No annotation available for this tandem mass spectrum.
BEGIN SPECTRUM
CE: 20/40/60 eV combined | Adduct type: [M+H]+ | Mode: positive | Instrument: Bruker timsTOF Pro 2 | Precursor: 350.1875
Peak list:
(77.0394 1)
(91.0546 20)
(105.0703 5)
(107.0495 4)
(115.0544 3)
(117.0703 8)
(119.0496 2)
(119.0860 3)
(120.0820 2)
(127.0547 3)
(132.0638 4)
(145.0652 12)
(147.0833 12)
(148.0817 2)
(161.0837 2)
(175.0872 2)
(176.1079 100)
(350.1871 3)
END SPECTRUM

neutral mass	349.1790
precursor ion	C21H24N3O2+
fragments	176.1079 C11H14NO+; 145.0652 C10H9O+; 127.0547 C10H7+; 117.0703 C9H9+; 115.0544 C9H7+; 107.0495 C7H7O+; 105.0703 C8H9+; 91.0546 C7H7+
diagnostic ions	91.0546 = benzyl/tropylium
formula	C21H23N3O2
rdbe	12
groups	secondary amine, benzene ring
smiles	Cc1ccccc1Cc1noc(CNC2CCc3ccccc3OC2)n1
